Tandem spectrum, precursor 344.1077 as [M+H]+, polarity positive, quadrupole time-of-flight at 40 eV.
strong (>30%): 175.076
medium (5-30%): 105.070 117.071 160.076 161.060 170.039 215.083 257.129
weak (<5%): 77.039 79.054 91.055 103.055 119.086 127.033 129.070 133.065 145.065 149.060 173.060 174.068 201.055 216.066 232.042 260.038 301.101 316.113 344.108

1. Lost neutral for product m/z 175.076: C6H7N3OS
2. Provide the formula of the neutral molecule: C17H17N3O3S
3. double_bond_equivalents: 11
4. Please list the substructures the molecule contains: amide, benzene ring
5. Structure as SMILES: CCCc1nnc(NC(=O)c2cc(=O)c3cc(C)cc(C)c3o2)s1
